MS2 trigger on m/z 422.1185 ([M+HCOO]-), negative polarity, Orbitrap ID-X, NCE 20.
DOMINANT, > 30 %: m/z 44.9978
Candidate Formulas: C19H13F2N7 (+0.7 ppm), C12H19F4N3O6 (-1.9 ppm), C9H22F2N7O3PS (-2.0 ppm), C11H26ClFN5O2PS (-3.8 ppm); 58 CHNOPSFCl formulas within 5 ppm
Formula: C19H13F2N7
Smiles: Cn1cc(-c2ccc3nnc(C(F)(F)c4ccc5ncccc5c4)n3n2)cn1
